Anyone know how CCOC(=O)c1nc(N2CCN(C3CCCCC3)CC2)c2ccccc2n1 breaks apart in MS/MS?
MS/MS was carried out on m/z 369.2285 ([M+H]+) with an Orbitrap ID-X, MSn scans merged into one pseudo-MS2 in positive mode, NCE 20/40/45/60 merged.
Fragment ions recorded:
strong (>30%): 172.0869 [C10H10N3+] 214.0975 [C12H12N3O+] 215.1291 [C12H15N4+] 231.1240 [C12H15N4O+]
medium (5-30%): 44.0495 [C2H6N+] 51.0229 [C4H3+] 75.0228 129.0446 [C8H5N2+] 130.0398 131.0602 [C8H7N2+] 145.0396 [C8H5N2O+] 145.0759 [C9H9N2+] 188.0818 [C10H10N3O+] 198.1024 [C12H12N3+] 244.1079 [C13H14N3O2+] 369.2281 [C21H29N4O2+]
